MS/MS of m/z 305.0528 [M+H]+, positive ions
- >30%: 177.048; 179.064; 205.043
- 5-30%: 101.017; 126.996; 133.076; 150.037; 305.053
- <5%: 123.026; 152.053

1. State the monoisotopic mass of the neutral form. 304.0453
2. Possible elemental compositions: C13H18ClO2PS (+0.5 ppm), C13H4N8O2 (-0.7 ppm), C13H12N4OS2 (+0.9 ppm), C6H9F4N6O2P (-1.8 ppm), C8H7F3N8S (-3.7 ppm); 38 CHNOPSFCl formulas within 5 ppm
3. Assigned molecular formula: C13H12N4OS2
4. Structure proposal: Cc1cc(C)c2c(N)c(C(=O)Nc3nccs3)sc2n1
5. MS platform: Orbitrap ID-X
6. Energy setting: NCE 20/30/60 merged
